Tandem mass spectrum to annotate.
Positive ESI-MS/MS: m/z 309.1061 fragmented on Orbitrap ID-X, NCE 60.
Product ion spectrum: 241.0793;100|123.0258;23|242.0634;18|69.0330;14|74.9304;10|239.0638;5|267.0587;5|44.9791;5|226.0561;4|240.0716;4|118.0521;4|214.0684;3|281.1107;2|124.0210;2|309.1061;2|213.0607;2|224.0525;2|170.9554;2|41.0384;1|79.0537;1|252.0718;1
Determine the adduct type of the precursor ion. [M+H]+
Ion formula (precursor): C18H17N2OS+
Interpret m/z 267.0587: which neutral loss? C3H6
Suggest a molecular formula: C18H16N2OS
Rings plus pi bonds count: 12
Assigned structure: Cc1ccc2sc(-c3ccc(NC(=O)C4CC4)cc3)nc2c1
